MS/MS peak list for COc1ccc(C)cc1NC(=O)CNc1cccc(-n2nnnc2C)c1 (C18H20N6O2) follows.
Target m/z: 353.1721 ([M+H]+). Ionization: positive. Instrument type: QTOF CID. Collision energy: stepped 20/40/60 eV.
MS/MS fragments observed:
* 160.087 | 100
* 132.069 | 26 [C8H8N2+]
* 131.061 | 10 [C8H7N2+]
* 92.050 | 6 [C6H6N+]
* 138.092 | 5 [C8H12NO+]
* 119.061 | 4 [C7H7N2+]
* 353.173 | 3 [C18H21N6O2+]
* 147.079 | 3
* 310.156 | 3
* 123.068 | 3
* 104.050 | 2 [C7H6N+]
